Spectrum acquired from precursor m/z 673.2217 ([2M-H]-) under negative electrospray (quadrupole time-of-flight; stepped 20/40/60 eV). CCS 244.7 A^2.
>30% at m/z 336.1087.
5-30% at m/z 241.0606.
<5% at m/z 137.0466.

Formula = C15H14F3N5O
Fragments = 137.0466 C5H5N4O-
Smiles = Cc1nc(CNC(=O)c2cc3cc(C(F)(F)F)ccc3n2C)n[nH]1
